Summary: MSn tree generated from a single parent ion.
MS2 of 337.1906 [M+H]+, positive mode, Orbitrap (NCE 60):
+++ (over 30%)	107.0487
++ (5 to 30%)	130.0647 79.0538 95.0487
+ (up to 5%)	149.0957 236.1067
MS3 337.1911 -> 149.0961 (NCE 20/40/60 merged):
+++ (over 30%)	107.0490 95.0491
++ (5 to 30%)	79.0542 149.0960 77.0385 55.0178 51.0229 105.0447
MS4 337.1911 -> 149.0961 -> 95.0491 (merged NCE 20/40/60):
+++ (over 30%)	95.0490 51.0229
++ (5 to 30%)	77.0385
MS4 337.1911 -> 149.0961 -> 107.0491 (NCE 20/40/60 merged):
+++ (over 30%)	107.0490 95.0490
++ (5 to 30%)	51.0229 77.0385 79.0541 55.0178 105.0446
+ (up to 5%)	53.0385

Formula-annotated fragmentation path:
C21H25N2O2+ -(C11H12N2O)-> C10H13O+ -(C4H6)-> C6H7O+
C21H25N2O2+ -(C11H12N2O)-> C10H13O+ -(C3H6)-> C7H7O+
formula: C21H24N2O2
smiles: CC(C)Oc1cccc(CN(C)C(=O)Cc2c[nH]c3ccccc23)c1
